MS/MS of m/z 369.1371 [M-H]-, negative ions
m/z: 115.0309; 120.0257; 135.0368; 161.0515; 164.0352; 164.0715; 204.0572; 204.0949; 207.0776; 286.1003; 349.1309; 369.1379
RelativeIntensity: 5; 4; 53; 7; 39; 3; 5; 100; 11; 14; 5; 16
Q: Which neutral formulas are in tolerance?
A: C19H19FN4O3 (+0.7 ppm), C8H22ClF3N8O3 (-3.2 ppm), C12H24FN4O6P (+7.1 ppm); 88 CHNOPSFCl formulas within 10 ppm
Q: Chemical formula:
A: C19H19FN4O3
Q: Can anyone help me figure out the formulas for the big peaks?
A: 286.1003 C15H13FN3O2-; 207.0776 C10H11N2O3-; 204.0949 C11H11FN3-; 164.0352 C8H6NO3-; 135.0368 C7H4FN2-
Q: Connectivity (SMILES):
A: Cc1occc1C(=O)NCC(=O)N1CCN(c2cccc(F)c2C#N)CC1
Q: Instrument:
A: Bruker timsTOF Pro 2
Q: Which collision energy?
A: 20/40/60 eV combined
Q: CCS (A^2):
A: 183.9
